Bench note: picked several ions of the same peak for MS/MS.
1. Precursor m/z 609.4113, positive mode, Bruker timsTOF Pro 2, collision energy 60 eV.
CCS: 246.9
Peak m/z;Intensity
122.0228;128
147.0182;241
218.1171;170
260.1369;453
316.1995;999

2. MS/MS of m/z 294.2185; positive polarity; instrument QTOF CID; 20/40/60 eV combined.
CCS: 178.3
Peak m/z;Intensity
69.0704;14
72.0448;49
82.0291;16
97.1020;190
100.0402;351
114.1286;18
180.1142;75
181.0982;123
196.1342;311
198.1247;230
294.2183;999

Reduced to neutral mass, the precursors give 293.2110 from 609.4113 as [2M+Na]+; 293.2112 from 294.2185 as [M+H]+.
1. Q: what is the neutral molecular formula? C16H27N3O2
2. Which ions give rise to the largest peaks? from the [M+H]+ precursor, 198.1247 C9H16N3O2+; 181.0982 C9H13N2O2+; 180.1142 C9H14N3O+; 97.1020 C7H13+; 72.0448 C3H6NO+
3. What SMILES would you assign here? C(C)(C)(C)c1noc(CCC(=O)NC2CCCCC2C)n1
4. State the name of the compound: 3-(3-tert-butyl-1,2,4-oxadiazol-5-yl)-N-(2-methylcyclohexyl)propanamide
